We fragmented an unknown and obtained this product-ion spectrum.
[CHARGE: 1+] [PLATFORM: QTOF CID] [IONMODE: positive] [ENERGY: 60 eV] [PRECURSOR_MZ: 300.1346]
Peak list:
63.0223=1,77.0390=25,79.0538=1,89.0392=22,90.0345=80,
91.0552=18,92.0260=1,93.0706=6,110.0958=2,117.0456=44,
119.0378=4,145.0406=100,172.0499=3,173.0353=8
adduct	[M+H]+
formula	C16H17N3O3
groups	amide; benzene ring
smiles	C1(CNC(=O)c2n[nH]c3ccccc3c2=O)CC2CCC1O2
